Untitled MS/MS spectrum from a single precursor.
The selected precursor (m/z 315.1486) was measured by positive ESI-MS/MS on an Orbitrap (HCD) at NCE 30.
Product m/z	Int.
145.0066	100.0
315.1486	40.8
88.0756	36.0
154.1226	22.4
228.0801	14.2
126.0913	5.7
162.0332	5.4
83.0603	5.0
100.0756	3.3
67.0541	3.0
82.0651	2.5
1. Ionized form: [M+H]+
2. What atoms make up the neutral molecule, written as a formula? C13H22N4O3S
3. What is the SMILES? Cn1cc(S(=O)(=O)NCC2(N3CCOCC3)CCC2)cn1
